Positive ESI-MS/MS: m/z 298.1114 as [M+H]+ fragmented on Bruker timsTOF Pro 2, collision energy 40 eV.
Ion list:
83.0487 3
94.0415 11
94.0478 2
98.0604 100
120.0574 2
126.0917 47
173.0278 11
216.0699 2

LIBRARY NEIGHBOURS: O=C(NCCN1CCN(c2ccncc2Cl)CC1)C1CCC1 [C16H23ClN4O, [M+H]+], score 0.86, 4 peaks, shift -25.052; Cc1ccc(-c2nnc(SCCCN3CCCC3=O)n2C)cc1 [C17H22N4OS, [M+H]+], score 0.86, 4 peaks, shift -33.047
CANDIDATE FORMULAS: C14H17ClFN3O (-1.0 ppm), C7H16F5N5S (-1.8 ppm), C14H19NO4S (+2.2 ppm), C14H20ClN3S (-8.5 ppm); 30 CHNOPSFCl formulas within 10 ppm
FORMULA: C14H19NO4S
RDBE: 6
GROUPS: amide; sulfone; benzene ring
SMILES: CS(=O)(=O)c1ccc(OCCNC(=O)C2CCC2)cc1
NAME: N-[2-(4-methanesulfonylphenoxy)ethyl]cyclobutanecarboxamide
